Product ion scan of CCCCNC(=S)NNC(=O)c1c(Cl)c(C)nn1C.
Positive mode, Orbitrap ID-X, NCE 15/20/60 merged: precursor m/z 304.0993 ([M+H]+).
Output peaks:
-----
	54.0336/2 C3H4N+
	57.0696/9 C4H9+
	59.0237/3 CH3N2O+
	59.9900/2 CH2NS+
	90.0102/4
	116.0526/4 C5H10NS+
	131.0369/53 C5H8ClN2+
	144.0322/3 C5H7ClN3+
	157.0162/4 C6H6ClN2O+
	189.0536/100 C6H10ClN4O+
-----
